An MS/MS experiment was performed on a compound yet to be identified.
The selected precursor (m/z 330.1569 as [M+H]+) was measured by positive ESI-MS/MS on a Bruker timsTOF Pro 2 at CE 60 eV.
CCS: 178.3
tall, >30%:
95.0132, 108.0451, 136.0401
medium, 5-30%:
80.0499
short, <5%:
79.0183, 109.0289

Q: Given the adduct [M+H]+, what is the neutral mass? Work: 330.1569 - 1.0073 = 329.1496 Da.
Candidates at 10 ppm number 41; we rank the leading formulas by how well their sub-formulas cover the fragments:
C13H20FN5O4 -0.9 ppm, 100%
C14H24N3O4P -2.5 ppm, 100%
C16H19N5O3 +2.5 ppm, 100%
C15H23NO7 +6.6 ppm, 100%
No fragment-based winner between C16H19N5O3 and C15H23NO7; C16H19N5O3 is assigned (+2.5 ppm, RDBE 10).
Peak-by-peak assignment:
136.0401 C7H6NO2+, loss of C9H14N4O
108.0451 C6H6NO+, loss of C10H14N4O2
80.0499 C5H6N+, loss of C11H14N4O3
79.0183 C5H3O+, loss of C11H17N5O2
Give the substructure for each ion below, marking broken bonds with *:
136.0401 *C(=O)c1ccc(=O)n(C)c1
108.0451 *c1ccc(=O)n(C)c1
Conclusion: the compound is COc1ccnc(N2CCN(C(=O)c3ccc(=O)n(C)c3)CC2)n1, formula C16H19N5O3.
